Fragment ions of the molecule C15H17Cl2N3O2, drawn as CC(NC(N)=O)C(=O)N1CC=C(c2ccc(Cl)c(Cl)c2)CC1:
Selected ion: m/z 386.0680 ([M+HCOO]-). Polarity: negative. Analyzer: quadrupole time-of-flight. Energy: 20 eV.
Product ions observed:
297.056 [100%] <C14H15Cl2N2O->; 113.034 [46%] <C4H5N2O2->; 340.063 [36%] <C15H16Cl2N3O2->
CCS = 187.7
